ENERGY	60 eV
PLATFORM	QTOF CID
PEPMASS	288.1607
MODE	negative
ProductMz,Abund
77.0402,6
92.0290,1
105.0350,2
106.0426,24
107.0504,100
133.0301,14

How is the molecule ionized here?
[M-H]-
Calc. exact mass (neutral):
289.1678
Provide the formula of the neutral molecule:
C17H23NO3
Can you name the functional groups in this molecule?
amide, phenol, benzene ring
Putative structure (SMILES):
CC1(C)C(NC(=O)Cc2ccccc2O)C2CCCOC21
